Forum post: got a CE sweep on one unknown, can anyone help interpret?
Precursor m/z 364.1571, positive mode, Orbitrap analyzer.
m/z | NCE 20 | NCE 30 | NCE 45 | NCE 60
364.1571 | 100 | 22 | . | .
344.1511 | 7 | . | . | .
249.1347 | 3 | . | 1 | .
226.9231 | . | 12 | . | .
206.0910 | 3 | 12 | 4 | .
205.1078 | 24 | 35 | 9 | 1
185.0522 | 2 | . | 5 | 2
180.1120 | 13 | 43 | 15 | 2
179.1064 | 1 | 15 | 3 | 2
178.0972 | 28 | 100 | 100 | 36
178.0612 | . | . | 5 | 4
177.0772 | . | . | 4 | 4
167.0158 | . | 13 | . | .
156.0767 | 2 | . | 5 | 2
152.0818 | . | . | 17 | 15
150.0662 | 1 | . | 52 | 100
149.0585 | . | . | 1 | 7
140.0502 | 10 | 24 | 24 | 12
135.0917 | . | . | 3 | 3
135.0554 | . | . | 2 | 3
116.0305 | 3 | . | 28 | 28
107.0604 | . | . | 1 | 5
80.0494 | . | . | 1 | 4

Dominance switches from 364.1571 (C17H20F2N5O2+) to 150.0662 (C7H8N3O+) across the collision energy range.
1. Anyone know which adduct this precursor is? [M+H]+
2. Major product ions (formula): 205.1078 C10H13N4O+, 178.0972 C9H12N3O+, 152.0818 C7H10N3O+, 150.0662 C7H8N3O+, 116.0305 C5H4F2N+
3. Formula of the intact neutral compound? C17H19F2N5O2
4. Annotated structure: CCn1nc2c(cc1=O)CN(C(=O)NC(C)c1c(F)cncc1F)CC2
